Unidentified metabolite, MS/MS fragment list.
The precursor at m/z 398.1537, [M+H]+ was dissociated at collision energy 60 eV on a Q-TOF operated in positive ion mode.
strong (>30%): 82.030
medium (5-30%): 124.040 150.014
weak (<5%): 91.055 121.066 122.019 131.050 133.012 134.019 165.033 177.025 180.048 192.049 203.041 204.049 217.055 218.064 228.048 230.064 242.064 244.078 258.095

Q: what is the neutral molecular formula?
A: C21H23N3O3S
Q: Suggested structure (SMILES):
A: Cc1onc(C)c1C(=O)N1CCC(c2nc(-c3ccccc3OC)cs2)CC1
